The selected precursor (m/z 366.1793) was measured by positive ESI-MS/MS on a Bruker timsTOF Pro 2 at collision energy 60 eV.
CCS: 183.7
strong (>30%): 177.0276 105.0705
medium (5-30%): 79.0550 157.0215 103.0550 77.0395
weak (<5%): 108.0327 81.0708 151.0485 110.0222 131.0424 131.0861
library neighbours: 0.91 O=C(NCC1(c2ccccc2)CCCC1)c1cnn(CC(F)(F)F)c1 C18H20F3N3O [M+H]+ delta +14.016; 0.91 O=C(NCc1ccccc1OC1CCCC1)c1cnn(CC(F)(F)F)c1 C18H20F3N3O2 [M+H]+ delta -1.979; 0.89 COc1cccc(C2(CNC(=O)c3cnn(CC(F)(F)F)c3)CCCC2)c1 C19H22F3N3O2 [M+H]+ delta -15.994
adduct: [M+H]+
formula: C19H22F3N3O
fragments: 177.0276 C6H4F3N2O+, 157.0215 C6H3F2N2O+, 108.0327 C5H4N2O+
smiles: Cc1cccc(C2(CNC(=O)c3cnn(CC(F)(F)F)c3)CCCC2)c1
